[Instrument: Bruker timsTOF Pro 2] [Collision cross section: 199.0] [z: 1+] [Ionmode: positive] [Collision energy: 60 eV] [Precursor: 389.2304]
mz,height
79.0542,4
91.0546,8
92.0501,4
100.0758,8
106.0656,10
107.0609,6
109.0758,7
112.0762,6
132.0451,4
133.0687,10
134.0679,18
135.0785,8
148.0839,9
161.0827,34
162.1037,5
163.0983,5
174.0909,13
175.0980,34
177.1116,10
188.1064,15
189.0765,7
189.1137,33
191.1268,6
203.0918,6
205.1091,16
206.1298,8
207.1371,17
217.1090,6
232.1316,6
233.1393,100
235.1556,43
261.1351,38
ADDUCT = [M+H]+
NEUTRAL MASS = 388.2223
PRECURSOR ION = C19H29N6O3+
FORMULA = C19H28N6O3
RDBE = 9
NAME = N-[(1S,3R)-3-carbamoylcyclopentyl]-3-(1,4-oxazepan-4-yl)-5H,6H,7H,8H-pyrido[4,3-c]pyridazine-6-carboxamide
SMILES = c1c(N2CCCOCC2)nnc2c1CN(C(=O)NC1CCC(C(N)=O)C1)CC2
